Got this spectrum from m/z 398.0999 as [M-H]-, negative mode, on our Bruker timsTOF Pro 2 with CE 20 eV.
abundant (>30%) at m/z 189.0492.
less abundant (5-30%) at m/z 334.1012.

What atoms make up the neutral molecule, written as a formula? C20H21N3O2S2
Precursor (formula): C20H20N3O2S2-
Assign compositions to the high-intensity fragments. 334.1012 C19H16N3OS-; 189.0492 C10H9N2S-
Report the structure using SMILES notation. Cc1ccccc1-c1cnc(NC(=O)NC(CS(C)=O)c2ccccc2)s1
